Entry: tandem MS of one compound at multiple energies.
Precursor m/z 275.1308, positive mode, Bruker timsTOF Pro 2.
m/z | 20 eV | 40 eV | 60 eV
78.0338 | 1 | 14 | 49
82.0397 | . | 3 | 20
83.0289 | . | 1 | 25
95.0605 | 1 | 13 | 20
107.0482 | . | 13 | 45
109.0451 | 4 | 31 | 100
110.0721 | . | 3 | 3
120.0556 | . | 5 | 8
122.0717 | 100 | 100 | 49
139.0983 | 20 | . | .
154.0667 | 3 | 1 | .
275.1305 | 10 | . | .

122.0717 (C6H8N3+) dominates at low energy and 109.0451 (C7H6F+) at high energy.
1. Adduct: [M+H]+
2. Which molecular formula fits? C14H15FN4O
3. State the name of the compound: 2-(4-fluorophenyl)-N-[1-(4H-1,2,4-triazol-3-yl)cyclobutyl]acetamide
4. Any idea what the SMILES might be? O=C(Cc1ccc(F)cc1)NC1(c2nnc[nH]2)CCC1
